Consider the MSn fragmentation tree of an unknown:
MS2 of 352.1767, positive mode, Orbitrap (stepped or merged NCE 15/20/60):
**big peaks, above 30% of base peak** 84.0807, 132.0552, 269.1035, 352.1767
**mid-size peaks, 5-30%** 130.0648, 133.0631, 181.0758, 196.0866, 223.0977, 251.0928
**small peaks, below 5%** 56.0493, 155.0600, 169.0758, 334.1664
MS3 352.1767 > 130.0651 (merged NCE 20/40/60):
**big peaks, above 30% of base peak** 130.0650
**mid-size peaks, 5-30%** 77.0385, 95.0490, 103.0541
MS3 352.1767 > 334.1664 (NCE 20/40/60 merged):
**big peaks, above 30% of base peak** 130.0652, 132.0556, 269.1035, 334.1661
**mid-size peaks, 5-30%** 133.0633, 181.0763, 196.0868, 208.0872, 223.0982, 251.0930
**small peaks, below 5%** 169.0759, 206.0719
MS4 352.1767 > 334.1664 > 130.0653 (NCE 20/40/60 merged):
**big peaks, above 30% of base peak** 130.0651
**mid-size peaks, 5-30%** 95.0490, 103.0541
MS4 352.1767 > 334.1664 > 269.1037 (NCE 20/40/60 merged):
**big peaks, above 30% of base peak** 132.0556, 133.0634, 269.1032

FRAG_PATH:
C19H22N5O2+ -(C10H14N4O2)-> C9H8N+
C19H22N5O2+ -(H2O)-> C19H20N5O+ -(C10H12N4O)-> C9H8N+
{"adduct": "[M+H]+", "formula": "C19H21N5O2", "smiles": "O=C(c1cccc(NCc2cnc3ccnn3c2)c1)N1CCCC(O)C1"}
